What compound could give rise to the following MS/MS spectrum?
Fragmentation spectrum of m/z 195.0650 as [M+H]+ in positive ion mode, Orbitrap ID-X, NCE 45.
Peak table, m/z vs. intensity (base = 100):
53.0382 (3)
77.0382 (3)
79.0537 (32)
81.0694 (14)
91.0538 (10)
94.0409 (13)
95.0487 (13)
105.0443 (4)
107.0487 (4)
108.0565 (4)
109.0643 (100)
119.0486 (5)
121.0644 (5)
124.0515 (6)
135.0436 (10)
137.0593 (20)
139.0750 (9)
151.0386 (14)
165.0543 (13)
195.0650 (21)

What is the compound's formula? C10H10O4
Elucidated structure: COc1cc2c(c(OC)c1)C(=O)OC2
Title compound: 5,7-Dimethoxyphthalide
Reported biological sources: Helichrysum italicum
